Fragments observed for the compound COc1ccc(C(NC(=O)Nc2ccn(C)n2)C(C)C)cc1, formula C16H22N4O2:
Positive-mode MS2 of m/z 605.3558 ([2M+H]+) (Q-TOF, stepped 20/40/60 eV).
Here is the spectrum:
121.0649 19
124.0502 4
135.0802 3
141.0771 19
163.1122 100
CCS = 247.4
